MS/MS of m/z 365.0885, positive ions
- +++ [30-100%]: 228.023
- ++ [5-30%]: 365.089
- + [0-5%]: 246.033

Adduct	[M+H]+
Formula	C16H14F2N4O2S
Smiles	O=C(c1cnn2c(-c3cccs3)ccnc12)N1CCC(OC(F)F)C1
Instrument	Bruker timsTOF Pro 2
Collision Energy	20 eV
Ccs	178.2
